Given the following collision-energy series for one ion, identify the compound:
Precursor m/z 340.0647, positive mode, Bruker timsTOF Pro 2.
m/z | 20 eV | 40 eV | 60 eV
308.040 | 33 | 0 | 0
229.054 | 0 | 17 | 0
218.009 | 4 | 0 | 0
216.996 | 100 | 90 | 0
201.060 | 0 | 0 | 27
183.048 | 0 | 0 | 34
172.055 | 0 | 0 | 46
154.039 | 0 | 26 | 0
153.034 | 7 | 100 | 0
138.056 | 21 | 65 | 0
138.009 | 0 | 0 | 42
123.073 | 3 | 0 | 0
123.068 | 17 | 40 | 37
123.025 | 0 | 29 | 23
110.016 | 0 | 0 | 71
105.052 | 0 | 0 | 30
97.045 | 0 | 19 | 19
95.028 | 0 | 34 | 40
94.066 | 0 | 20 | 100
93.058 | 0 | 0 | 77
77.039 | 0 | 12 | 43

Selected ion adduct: [M+H]+. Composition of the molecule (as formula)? C15H14FNO5S. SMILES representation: O=S(=O)(Nc1cccc(OC)c1)c1cc(F)ccc1C(=O)OC.
